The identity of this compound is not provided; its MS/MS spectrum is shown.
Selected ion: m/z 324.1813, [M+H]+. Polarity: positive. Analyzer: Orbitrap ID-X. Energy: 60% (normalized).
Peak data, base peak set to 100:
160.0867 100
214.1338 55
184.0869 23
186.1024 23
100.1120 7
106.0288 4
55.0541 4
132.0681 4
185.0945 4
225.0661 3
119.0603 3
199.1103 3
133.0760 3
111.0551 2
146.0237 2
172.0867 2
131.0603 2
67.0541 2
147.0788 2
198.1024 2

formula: C18H21N5O
smiles: c1cc(OCC2CCN(c3nc4ccccc4n3C)C2)nnc1C
